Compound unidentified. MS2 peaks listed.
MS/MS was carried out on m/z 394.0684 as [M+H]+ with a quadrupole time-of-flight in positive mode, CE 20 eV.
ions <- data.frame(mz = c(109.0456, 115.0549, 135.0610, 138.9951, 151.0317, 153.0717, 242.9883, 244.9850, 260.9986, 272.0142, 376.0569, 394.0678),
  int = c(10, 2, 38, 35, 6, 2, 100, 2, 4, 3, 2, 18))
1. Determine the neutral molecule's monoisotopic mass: 393.0602
2. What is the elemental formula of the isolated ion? C19H18ClFNO3S+
3. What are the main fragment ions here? 242.9883 C10H8ClO3S+; 135.0610 C9H8F+; 109.0456 C7H6F+
4. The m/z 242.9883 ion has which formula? C10H8ClO3S+
5. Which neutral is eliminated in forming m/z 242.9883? C9H10FN
6. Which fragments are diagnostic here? 109.0456 = fluorobenzyl
7. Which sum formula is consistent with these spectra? C19H17ClFNO3S
8. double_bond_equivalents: 11
9. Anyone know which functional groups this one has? amide; benzene ring; aryl fluoride; aryl chloride
10. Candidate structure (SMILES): O=C(NC1CC1c1ccc(F)cc1)C1(S(=O)(=O)c2ccc(Cl)cc2)CC1
